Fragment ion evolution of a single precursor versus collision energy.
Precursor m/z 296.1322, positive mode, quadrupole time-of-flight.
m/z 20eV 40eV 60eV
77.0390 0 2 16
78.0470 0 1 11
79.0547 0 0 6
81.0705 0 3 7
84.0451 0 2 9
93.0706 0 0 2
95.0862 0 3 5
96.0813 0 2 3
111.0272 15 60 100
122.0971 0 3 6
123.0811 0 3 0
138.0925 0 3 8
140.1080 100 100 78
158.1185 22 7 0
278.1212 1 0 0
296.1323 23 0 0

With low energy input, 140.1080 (C8H14NO+) is the prominent product ion; with high energy input, 111.0272 (C6H7S+) is.
ADDUCT: [M+H]+
FRAGMENTS: 158.1185 C8H16NO2+, 140.1080 C8H14NO+, 111.0272 C6H7S+, 78.0470 C6H6+, 77.0390 C6H5+
FORMULA: C15H21NO3S
SMILES: Cc1ccc(CC(=O)N2CCCCC2CCC(=O)O)s1
